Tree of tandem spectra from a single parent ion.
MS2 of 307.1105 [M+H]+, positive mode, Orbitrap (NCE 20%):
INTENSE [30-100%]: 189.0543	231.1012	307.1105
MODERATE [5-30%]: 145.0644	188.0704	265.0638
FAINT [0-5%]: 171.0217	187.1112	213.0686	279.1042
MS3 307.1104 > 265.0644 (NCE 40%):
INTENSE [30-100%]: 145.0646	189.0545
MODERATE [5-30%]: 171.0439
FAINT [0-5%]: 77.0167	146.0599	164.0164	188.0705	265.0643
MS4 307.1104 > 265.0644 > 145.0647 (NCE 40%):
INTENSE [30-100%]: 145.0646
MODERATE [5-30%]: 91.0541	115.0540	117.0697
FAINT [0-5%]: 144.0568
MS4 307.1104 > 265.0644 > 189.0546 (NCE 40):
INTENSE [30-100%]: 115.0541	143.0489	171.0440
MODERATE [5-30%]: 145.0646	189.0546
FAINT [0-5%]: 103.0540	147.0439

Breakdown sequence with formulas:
C15H19N2O3S+ -(C3H6)-> C12H13N2O3S+ -(C2H4N2O2S)-> C10H9O+
C15H19N2O3S+ -(C3H6)-> C12H13N2O3S+ -(CH4N2S)-> C11H9O3+
{"formula": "C15H18N2O3S", "smiles": "CC(C)OC(=O)C1C2NC(=S)NC1(C)Oc1ccccc12"}
